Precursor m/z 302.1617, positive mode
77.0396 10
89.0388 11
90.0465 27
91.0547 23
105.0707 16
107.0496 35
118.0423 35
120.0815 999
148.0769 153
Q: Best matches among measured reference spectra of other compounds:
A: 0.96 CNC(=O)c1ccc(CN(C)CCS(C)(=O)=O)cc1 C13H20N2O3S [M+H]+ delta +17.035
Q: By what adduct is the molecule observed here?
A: [M+H]+
Q: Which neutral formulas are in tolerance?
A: C15H19N5O2 (+1.8 ppm), C14H24ClN3O2 (-4.3 ppm), C11H25ClFN3O3 (-8.0 ppm); 23 CHNOPSFCl formulas within 10 ppm
Q: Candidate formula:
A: C15H19N5O2
Q: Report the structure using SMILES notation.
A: CCCc1nc(C(N)=O)nn1Cc1ccc(C(=O)NC)cc1
Q: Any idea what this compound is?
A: 1-{[4-(methylcarbamoyl)phenyl]methyl}-5-propyl-1H-1,2,4-triazole-3-carboxamide
Q: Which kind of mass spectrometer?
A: Bruker timsTOF Pro 2
Q: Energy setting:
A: 40 eV
Q: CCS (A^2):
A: 178.6
